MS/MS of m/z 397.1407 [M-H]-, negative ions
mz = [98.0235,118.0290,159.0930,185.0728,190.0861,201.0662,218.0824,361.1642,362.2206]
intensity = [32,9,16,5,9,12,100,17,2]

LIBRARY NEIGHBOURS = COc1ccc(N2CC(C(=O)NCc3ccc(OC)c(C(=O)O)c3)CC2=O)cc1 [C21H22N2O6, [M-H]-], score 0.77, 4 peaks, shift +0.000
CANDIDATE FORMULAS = C14H27F4O6P (-0.4 ppm), C21H22N2O6 (+0.5 ppm), C21H31ClOS2 (-6.3 ppm), C15H26ClF2N4O2P (+7.5 ppm); 143 CHNOPSFCl formulas within 10 ppm
FORMULA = C21H22N2O6
PRECURSOR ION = C21H21N2O6-
FRAGMENTS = 218.0824 C12H12NO3-; 159.0930 C10H11N2-; 98.0235 C4H4NO2-
SMILES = COc1ccc(CNC(=O)C2CC(=O)N(c3ccccc3OC)C2)cc1C(=O)O
INSTRUMENT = Bruker timsTOF Pro 2
COLLISION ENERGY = stepped 20/40/60 eV
CCS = 215.2
